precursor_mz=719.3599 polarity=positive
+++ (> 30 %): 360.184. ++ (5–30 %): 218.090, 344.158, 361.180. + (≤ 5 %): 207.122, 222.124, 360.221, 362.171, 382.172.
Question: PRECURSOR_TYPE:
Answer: [2M+H]+
Question: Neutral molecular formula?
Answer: C18H22FN5O2
Question: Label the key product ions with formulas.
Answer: 222.124 C11H16N3O2+
Question: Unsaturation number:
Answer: 10
Question: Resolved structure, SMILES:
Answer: Cn1cc(C2CN(CC(=O)NCc3ccccc3F)CC2C(N)=O)cn1
Question: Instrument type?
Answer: Bruker timsTOF Pro 2
Question: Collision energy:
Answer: 40 eV
Question: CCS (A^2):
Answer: 265.0
